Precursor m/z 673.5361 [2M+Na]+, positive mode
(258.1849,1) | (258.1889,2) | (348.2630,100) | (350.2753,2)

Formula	C18H35N3O2
Rdbe	3
Smiles	CC(C)(C)C(CC(C)C)NC(=O)C1CCN(C(=O)N(C)C)CC1
Name	N1,N1-dimethyl-N4-(2,2,5-trimethylhexan-3-yl)piperidine-1,4-dicarboxamide
Instrument	Bruker timsTOF Pro 2
Collision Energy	60 eV
Ccs	260.4
